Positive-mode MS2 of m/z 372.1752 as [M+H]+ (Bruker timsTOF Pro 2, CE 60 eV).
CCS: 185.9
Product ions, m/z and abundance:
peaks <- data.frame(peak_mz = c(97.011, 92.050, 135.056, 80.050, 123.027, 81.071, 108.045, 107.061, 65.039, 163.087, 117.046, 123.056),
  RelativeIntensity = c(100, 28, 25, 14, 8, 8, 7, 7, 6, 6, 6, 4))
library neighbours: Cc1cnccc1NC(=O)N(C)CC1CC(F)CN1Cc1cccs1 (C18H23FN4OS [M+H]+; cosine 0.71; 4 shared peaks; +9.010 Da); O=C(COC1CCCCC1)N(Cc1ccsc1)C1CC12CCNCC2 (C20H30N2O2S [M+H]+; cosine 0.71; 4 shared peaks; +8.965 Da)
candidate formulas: C20H25N3O2S (+3.2 ppm), C12H30ClN7S2 (-3.6 ppm), C18H27FNO4P (+4.7 ppm), C15H25F4N3OS (+6.7 ppm), C14H30NO8P (-8.0 ppm); 69 CHNOPSFCl formulas within 10 ppm
formula: C20H25N3O2S
fragments: 135.056 C7H7N2O+; 123.027 C7H7S+; 97.011 C5H5S+
smiles: C1(C(=O)N2CCc3c(ncn(CC)c3=O)C2)(c2cccs2)CCCCC1
